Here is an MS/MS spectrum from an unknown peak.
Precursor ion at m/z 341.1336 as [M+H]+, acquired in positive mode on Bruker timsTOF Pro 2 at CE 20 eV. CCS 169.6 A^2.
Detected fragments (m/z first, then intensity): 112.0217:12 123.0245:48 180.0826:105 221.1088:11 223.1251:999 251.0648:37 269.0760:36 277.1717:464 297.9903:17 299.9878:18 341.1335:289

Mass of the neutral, [M+H]+ basis: 341.1336 - 1.0073 = 340.1263 Da
70 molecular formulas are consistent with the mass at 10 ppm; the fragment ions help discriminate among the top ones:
C17H25O3PS +0.4 ppm, 95%
C16H21FN2O3S +1.9 ppm, 98%
C10H22FN6O2PS +4.9 ppm, 98%
C19H20N2O2S +5.2 ppm, 98%
C11H21F5N2O2S +5.7 ppm, 94%
Fragment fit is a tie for C16H21FN2O3S and C19H20N2O2S. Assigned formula C16H21FN2O3S (+1.9 ppm, RDBE 7).
How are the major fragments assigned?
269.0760 C12H14FN2O2S+, loss of C4H8O
251.0648 C12H12FN2OS+, loss of C4H10O2
223.1251 C12H16FN2O+, loss of C4H6O2S
180.0826 C10H11FNO+, loss of C6H11NO2S
123.0245 C7H4FO+, loss of C9H18N2O2S
Fragment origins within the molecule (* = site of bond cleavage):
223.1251 *N1CCCN(C(=O)c2ccccc2F)CC1
123.0245 *C(=O)c1ccccc1F
In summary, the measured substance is O=C(c1ccccc1F)N1CCCN(S(=O)(=O)CC2CC2)CC1, of composition C16H21FN2O3S.
